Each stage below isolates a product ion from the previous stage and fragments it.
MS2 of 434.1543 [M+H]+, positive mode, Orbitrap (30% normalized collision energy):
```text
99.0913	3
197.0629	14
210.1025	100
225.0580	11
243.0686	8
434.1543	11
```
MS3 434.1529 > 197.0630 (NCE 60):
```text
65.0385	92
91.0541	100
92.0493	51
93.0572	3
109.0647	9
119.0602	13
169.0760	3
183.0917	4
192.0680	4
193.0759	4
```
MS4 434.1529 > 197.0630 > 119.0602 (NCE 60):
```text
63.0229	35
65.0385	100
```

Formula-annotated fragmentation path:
C24H24N3O3S+ -(C14H11N3O)-> C10H13O2S+
1. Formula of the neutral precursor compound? C24H23N3O3S
2. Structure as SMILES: Cc1ccc(S(=O)(=O)CCCC(=O)Nc2ccccc2-c2nc3ccccc3[nH]2)cc1
